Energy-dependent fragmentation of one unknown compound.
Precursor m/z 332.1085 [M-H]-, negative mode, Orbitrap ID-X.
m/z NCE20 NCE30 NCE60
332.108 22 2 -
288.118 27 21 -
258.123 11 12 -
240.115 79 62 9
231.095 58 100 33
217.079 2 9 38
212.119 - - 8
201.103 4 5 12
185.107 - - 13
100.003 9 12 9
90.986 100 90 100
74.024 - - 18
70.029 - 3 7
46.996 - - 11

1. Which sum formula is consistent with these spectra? C16H19N3O3S
2. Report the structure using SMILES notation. CCC1CCc2nc(SCC(=O)NCC(=O)O)c(C#N)cc2C1
